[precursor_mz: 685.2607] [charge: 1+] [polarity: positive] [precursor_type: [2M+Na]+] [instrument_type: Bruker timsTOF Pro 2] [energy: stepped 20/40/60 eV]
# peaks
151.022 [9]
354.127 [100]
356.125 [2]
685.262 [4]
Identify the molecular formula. C17H21N3O2S
Fragmentation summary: 151.022 C8H7OS+
SMILES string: CC(C)c1nc(C2CCCN2C(=O)c2cc3c(s2)CCC3)no1
